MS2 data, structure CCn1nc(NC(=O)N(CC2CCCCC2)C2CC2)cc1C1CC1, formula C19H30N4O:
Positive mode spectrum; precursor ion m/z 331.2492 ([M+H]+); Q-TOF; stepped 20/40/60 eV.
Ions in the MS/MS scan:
| m/z | rel. int. |
|---|---|
| 110.0352 | 27 |
| 122.0353 | 223 |
| 150.0667 | 354 |
| 154.1595 | 145 |
| 178.0981 | 999 |
| 331.2497 | 279 |
CCS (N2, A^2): 191.7
